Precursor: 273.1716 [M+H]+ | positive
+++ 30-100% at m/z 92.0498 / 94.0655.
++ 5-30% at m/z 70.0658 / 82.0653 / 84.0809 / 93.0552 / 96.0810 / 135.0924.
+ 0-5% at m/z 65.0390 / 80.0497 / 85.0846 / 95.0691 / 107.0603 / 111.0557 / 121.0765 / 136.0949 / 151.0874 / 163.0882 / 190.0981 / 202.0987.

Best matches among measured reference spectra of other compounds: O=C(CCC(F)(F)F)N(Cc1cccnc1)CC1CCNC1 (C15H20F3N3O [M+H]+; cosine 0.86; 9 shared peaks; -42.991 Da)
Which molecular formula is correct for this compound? C15H20N4O
Putative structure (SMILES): C1(CN(Cc2cccnc2)Cc2ccon2)CCNC1
Give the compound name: [(1,2-oxazol-3-yl)methyl][(pyridin-3-yl)methyl][(pyrrolidin-3-yl)methyl]amine
Which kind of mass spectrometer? Bruker timsTOF Pro 2
Energy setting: 40 eV
Collision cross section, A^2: 161.8
